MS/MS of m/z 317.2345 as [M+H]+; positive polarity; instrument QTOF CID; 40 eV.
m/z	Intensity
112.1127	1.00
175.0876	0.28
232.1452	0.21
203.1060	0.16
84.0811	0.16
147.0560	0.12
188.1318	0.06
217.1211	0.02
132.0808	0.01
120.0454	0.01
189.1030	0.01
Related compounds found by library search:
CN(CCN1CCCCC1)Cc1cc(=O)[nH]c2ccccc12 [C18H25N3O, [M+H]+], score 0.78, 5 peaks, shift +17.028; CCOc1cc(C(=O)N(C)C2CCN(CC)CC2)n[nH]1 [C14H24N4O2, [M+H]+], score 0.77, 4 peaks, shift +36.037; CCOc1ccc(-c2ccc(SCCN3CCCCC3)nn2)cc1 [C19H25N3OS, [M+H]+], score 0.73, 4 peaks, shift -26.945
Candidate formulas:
C18H28N4O (+2.9 ppm), C18H36S2 (+4.4 ppm), C13H28F4N4 (+7.0 ppm), C17H32O5 (+7.1 ppm), C11H25FN10 (+7.8 ppm); 10 CHNOPSFCl formulas within 10 ppm
Best-fit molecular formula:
C18H28N4O
Annotate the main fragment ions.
232.1452 C13H18N3O+; 203.1060 C11H13N3O+; 175.0876 C10H11N2O+; 112.1127 C7H14N+; 84.0811 C5H10N+
Any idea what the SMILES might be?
NC(=O)c1ccc(N2CCN(CCN3CCCCC3)CC2)cc1
